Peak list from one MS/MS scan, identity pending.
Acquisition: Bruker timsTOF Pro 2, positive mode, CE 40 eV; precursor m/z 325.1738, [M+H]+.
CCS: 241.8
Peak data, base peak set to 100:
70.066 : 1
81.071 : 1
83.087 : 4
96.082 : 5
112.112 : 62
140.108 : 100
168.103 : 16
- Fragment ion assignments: 140.108 C8H14NO+; 112.112 C7H14N+; 96.082 C6H10N+; 83.087 C6H11+
- Neutral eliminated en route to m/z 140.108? C6H10F3NO2
- Determine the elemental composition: C14H23F3N2O3
- Identify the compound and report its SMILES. CCC(NC(=O)CN1CCCCCCC1=O)C(O)C(F)(F)F
